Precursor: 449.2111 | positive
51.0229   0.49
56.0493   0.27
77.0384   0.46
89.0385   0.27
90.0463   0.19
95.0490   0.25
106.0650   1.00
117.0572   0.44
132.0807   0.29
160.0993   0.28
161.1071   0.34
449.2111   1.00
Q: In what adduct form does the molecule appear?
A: [M+H]+
Q: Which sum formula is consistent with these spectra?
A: C24H28N6OS
Q: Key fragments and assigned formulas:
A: 106.0650 C7H8N+, 77.0384 C6H5+, 51.0229 C4H3+
Q: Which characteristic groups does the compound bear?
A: amide; aniline nitrogen; thioether; benzene ring; pyridine; piperazine; imidazole
Q: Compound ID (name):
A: 1-(4-PHENYLPIPERAZIN-1-YL)-2-{2-[2-(THIOMORPHOLIN-4-YL)PYRIDIN-4-YL]-1H-IMIDAZOL-1-YL}ETHAN-1-ONE
Q: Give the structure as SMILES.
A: O=C(Cn1ccnc1-c1ccnc(N2CCSCC2)c1)N1CCN(c2ccccc2)CC1
Q: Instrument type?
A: Orbitrap ID-X, MSn scans merged into one pseudo-MS2
Q: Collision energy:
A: stepped or merged NCE 15/20/40/60
